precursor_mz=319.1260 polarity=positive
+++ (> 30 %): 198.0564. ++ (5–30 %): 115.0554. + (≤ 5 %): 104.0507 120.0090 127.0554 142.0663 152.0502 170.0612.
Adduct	[M+H]+
Candidate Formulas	C17H16F2N2O2 (+2.3 ppm), C15H21F2O3P (-2.9 ppm), C7H23ClN8S2 (+3.6 ppm), C10H19N6O4P (-5.7 ppm), C10H21F3N4S2 (+8.6 ppm); 55 CHNOPSFCl formulas within 10 ppm
Formula	C17H16F2N2O2
Precursor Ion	C17H17F2N2O2+
Rdbe	10
Smiles	O=C(c1ccc(-c2ccccc2)[nH]c1=O)N(CC(F)F)C1CC1
Instrument	Bruker timsTOF Pro 2
Collision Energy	stepped 20/40/60 eV
Ccs	171.1
